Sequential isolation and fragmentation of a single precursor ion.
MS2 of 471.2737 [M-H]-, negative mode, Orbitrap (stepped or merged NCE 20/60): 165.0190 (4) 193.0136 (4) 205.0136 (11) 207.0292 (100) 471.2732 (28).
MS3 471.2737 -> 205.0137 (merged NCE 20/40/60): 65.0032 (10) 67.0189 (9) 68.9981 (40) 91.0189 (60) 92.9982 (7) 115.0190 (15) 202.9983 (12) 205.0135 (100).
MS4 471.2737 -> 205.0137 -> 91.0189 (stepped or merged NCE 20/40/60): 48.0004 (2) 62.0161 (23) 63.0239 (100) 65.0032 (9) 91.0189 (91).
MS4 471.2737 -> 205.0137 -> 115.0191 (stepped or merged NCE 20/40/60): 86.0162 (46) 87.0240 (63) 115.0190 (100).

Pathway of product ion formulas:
C28H39O6- -(C18H34O)-> C10H5O5-
Which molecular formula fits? C28H40O6. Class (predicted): Prenol lipids / Sesquiterpenoids. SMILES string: CC(C)CC(c1c(O)c(C=O)c(O)c(C=O)c1O)C1(C)CCC2C1C1C(CCC2(C)O)C1(C)C.
